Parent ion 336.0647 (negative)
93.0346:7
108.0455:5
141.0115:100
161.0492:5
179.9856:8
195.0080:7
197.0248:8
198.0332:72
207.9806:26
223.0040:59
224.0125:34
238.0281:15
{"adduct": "[M-H]-", "neutral_mass": "337.0717", "formula": "C16H16ClNO5", "precursor_ion": "C16H15ClNO5-", "fragments": "198.0332 C9H9ClNO2-, 179.9856 C8H3ClNO2-, 141.0115 C7H6ClO-", "rdbe": "9", "smiles": "COc1cc(C(=O)N(C)Cc2cc(C(=O)O)c(C)o2)ccc1Cl", "instrument": "Bruker timsTOF Pro 2", "collision_energy": "40 eV", "ccs": "192.1"}
